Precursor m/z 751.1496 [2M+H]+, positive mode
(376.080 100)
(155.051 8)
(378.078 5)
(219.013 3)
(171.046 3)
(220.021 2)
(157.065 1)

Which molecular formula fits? C14H18FN3O4S2
Peak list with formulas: 376.080 C14H19FN3O4S2+; 155.051 C8H8FO2+
What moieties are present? methoxy; sulfonamide; benzene ring; aryl fluoride
Identified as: 2-fluoro-4,5-dimethoxy-N-[5-(2-methylpropyl)-1,3,4-thiadiazol-2-yl]benzene-1-sulfonamide
Putative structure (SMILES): CC(C)Cc1nnc(NS(=O)(=O)c2cc(OC)c(OC)cc2F)s1
Instrument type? Bruker timsTOF Pro 2
Energy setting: 20/40/60 eV combined
CCS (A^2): 258.4
